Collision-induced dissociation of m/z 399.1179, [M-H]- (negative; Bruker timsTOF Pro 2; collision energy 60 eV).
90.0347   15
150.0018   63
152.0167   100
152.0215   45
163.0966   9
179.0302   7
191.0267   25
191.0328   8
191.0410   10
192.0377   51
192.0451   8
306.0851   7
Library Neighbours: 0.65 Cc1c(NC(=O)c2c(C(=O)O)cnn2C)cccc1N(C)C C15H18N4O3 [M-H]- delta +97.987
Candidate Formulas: C22H14F2N6 (+0.9 ppm), C21H21FN2O3S (-1.3 ppm), C17H22F5O3P (+6.3 ppm); 173 CHNOPSFCl formulas within 10 ppm
Formula: C21H21FN2O3S
Fragments: 150.0018 C7H4NOS-
Rdbe: 12
Smiles: Cc1sc2nc(COC(=O)C3(c4ccccc4F)CCCC3)[nH]c(=O)c2c1C
Name: {5,6-dimethyl-4-oxo-3H,4H-thieno[2,3-d]pyrimidin-2-yl}methyl 1-(2-fluorophenyl)cyclopentane-1-carboxylate
